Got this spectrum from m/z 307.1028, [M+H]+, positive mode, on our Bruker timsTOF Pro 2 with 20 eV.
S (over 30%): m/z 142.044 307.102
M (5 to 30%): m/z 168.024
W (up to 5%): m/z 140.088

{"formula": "C14H15FN4OS", "rdbe": "9", "groups": "urea, benzene ring, aryl fluoride", "smiles": "O=C(NCCc1cccc(F)c1)Nc1nnc(C2CC2)s1"}
